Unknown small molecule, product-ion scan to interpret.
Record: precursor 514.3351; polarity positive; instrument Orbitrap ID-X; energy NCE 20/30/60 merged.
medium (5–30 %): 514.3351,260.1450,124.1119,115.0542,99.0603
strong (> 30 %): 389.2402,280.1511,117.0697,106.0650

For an [M+H]+ ion, the uncharged species has mass 514.3351 - 1.0073 = 513.3278 Da.
Candidates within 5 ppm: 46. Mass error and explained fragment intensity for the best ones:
C29H41F2N5O -0.2 ppm, 100%
C23H43N7O6 +0.7 ppm, 96%
C28H48FNO4S -1.9 ppm, 98%
C24H44FN7O2S +3.3 ppm, 100%
C27H46F2N3O2P -3.4 ppm, 100%
Coverage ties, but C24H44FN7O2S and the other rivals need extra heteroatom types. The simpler C29H41F2N5O is right (-0.2 ppm; RDBE 11).
Observed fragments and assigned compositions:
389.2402 C23H31F2N2O+, loss of C6H11N3
280.1511 C16H20F2NO+, loss of C13H22N4
124.1119 C8H14N+, loss of C21H28F2N4O
117.0697 C9H9+, loss of C20H33F2N5O
106.0650 C7H8N+, loss of C22H34F2N4O
Q: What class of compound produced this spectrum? Tropane alkaloids
Final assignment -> Maraviroc, C29H41F2N5O, Cc1nnc(C(C)C)n1C1CC2CCC(C1)N2CCC(NC(=O)C1CCC(F)(F)CC1)c1ccccc1
